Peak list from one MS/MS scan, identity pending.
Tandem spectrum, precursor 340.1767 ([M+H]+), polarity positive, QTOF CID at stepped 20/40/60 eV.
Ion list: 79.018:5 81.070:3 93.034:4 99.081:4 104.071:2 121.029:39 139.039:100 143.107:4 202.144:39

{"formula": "C17H25NO6", "smiles": "OC(=O)c1cc(CN(C)C(=O)C(C)OCC2CCCCO2)oc1C"}
